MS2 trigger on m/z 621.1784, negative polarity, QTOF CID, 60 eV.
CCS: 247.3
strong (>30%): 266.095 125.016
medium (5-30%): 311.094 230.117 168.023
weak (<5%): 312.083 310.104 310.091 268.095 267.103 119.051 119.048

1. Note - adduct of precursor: [2M-H]-
2. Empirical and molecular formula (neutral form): C15H18ClNO4
3. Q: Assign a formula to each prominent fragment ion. 266.095 C14H17ClNO2-; 230.117 C14H16NO2-; 168.023 C8H7ClNO-; 125.016 C7H6Cl-; 119.051 C8H7O-
4. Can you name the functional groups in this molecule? carboxylic acid, amide, benzene ring, aryl chloride
5. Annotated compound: 2-[(4-chloro-3-methylphenyl)formamido]-2-(oxan-4-yl)acetic acid
6. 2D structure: Cc1cc(C(=O)NC(C(=O)O)C2CCOCC2)ccc1Cl
